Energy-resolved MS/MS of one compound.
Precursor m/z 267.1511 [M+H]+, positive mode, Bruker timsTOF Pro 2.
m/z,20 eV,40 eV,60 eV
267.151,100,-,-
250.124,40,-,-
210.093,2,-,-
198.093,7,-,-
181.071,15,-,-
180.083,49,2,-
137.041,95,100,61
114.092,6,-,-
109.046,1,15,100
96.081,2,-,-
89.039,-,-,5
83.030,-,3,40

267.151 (C14H20FN2O2+) dominates at low energy and 109.046 (C7H6F+) at high energy.
Main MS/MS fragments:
250.124 C14H17FNO2+; 180.083 C10H11FNO+; 137.041 C8H6FO+; 109.046 C7H6F+
Formula:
C14H19FN2O2
Enter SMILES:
c1cc(C)cc(F)c1C(=O)N1CCOC(C(C)N)C1
